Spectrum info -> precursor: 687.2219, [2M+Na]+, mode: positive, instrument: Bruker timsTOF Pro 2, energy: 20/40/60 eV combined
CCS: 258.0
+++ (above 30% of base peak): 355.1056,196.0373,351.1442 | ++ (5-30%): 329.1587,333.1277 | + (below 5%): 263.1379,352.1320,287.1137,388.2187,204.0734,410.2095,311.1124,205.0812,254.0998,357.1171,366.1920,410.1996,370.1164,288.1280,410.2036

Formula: C20H16N2O3
Smiles: O=C(O)C1c2ccccc2CCN1C(=O)c1ccc2ccccc2n1
